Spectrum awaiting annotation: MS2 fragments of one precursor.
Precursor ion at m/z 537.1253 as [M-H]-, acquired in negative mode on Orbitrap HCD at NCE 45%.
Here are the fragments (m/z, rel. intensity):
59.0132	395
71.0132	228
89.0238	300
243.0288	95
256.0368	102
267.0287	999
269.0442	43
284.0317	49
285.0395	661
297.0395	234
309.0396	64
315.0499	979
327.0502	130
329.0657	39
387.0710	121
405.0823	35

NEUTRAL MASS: 538.1323
PRECURSOR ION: C24H25O14-
FRAGMENTS: 327.0502 C17H11O7-; 315.0499 C16H11O7-; 297.0395 C16H9O6-; 285.0395 C15H9O6-; 267.0287 C15H7O5-; 89.0238 C3H5O3-; 71.0132 C3H3O2-; 59.0132 C2H3O2-
DIAGNOSTIC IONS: 59.0132 = acetate or sugar cross-ring ion
FORMULA: C24H26O14
RDBE: 12
CLASS: Benzopyrans
NP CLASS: Shikimates and Phenylpropanoids / Xanthones / Plant xanthones
GROUPS: phenol, alcohol, benzene ring
SMILES: O=c1c2cc(O)ccc2oc2cc(O)c(C3OC(CO)C(O)C(O)C3OC3OCC(O)(CO)C3O)c(O)c12
NAME: Sibiricaxanthone B
